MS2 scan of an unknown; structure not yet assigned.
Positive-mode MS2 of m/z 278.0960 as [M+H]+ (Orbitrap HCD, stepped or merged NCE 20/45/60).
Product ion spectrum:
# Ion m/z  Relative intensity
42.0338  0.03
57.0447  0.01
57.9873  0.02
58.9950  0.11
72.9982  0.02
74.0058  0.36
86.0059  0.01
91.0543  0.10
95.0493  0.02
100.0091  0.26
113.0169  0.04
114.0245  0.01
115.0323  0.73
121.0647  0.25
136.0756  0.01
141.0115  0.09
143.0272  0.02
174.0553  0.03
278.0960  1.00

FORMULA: C13H15N3O2S
SMILES: CNc1ncc(C(=O)NCc2cccc(OC)c2)s1
